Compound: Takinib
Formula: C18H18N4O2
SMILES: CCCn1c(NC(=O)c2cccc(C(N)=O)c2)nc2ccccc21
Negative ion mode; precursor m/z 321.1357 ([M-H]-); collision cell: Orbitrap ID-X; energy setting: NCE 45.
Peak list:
mz,intensity
158.035,999
41.998,845
279.088,439
236.082,416
321.134,291
120.045,275
132.056,140
278.129,135
174.103,81
131.049,61
200.082,33
193.076,31
